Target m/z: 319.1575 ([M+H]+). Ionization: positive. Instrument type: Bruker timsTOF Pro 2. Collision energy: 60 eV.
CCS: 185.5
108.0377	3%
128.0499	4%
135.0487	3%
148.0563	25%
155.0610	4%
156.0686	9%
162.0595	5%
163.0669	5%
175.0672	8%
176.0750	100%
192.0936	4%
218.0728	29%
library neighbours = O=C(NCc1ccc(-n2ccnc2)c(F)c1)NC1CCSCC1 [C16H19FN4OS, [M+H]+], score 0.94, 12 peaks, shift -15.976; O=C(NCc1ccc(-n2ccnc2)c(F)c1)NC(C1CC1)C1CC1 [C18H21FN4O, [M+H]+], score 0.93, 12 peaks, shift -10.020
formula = C16H19FN4O2
precursor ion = C16H20FN4O2+
rdbe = 9
smiles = CC1(NC(=O)NCc2ccc(-n3ccnc3)c(F)c2)CCOC1
